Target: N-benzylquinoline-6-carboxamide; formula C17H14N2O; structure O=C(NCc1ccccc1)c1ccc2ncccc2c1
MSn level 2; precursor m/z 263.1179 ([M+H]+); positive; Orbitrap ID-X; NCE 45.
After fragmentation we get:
strong (>30%): 158.060 130.065 129.057 263.118
medium (5-30%): 185.071 261.102 91.054 155.060 173.071
weak (<5%): 106.065
